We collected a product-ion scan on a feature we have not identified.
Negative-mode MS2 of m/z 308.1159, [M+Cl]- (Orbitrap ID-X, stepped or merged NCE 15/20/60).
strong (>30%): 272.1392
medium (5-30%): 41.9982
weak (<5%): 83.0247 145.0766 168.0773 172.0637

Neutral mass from [M+Cl]-: 308.1159 - 34.9694 = 273.1465 Da.
6 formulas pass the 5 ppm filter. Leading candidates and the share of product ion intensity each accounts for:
C10H19F4N3O +0.3 ppm, 83%
C8H16FN9O +1.2 ppm, 100%
C10H20ClN7 -1.4 ppm, 85%
C12H23ClF3N -2.2 ppm, 83%
C15H19N3O2 -4.5 ppm, 100%
Tie-break: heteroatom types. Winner C15H19N3O2 (-4.5 ppm, RDBE 8); runner-up C8H16FN9O needs more element kinds.
Going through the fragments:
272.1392 C15H18N3O2-, loss of hydrogen chloride (ClH)
168.0773 C7H10N3O2-, loss of C8H9Cl
41.9982 CNO-, loss of C14H19ClN2O; cyanate
Give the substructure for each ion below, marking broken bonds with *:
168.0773 *Nc1cc(=O)n(C(C)C)c(=O)[nH]1
Matched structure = Mavacamten, C15H19N3O2, CC(Nc1cc(=O)n(C(C)C)c(=O)[nH]1)c1ccccc1
Stereochemical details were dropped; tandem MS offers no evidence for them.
